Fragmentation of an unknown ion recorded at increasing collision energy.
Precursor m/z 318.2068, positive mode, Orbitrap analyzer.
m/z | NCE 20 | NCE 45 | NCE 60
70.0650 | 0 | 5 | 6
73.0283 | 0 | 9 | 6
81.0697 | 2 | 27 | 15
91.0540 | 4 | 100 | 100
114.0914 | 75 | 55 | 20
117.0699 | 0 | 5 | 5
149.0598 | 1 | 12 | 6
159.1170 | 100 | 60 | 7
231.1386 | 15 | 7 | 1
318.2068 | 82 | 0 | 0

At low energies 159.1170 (C12H15+) dominates the spectrum; 91.0540 (C7H7+) does so at high energies.
Q: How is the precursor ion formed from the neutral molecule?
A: [M+H]+
Q: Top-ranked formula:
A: C19H27NO3
Q: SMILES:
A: O=C(OCCN1CCOCC1)C1(c2ccccc2)CCCCC1
